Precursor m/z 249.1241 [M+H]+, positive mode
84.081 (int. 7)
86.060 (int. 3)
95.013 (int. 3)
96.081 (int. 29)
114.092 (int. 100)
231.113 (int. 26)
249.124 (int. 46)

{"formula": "C13H16N2O3", "fragments": "231.113 C13H15N2O2+, 114.092 C6H12NO+, 96.081 C6H10N+, 84.081 C5H10N+", "diagnostic_ions": "84.081 = tetrahydropyridinium (piperidine type)", "name": "1-{[5-(furan-2-yl)-1,2-oxazol-3-yl]methyl}piperidin-3-ol", "smiles": "OC1CCCN(Cc2cc(-c3ccco3)on2)C1", "instrument": "Bruker timsTOF Pro 2", "collision_energy": "stepped 20/40/60 eV", "ccs": "157.3"}
